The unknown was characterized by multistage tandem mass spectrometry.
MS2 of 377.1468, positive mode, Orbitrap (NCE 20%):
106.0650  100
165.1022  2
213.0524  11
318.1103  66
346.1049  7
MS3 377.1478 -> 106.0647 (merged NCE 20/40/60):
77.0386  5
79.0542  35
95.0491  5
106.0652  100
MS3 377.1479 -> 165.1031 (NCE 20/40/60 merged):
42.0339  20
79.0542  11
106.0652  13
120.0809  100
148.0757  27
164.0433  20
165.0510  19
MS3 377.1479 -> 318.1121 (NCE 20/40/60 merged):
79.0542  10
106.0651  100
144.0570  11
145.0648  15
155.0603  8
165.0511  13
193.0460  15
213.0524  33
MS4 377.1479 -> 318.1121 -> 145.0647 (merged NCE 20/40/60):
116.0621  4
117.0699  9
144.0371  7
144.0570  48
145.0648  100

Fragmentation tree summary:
C20H20F3N2O2+ -(C13H12F3NO2)-> C7H8N+
C20H20F3N2O2+ -(C2H5NO)-> C18H15F3NO+ -(C8H6F3N)-> C10H9O+
Adduct: [M+H]+
Formula: C20H19F3N2O2
Smiles: CNC(=O)C(NC(=O)C1CC1c1ccc(C(F)(F)F)cc1)c1ccccc1
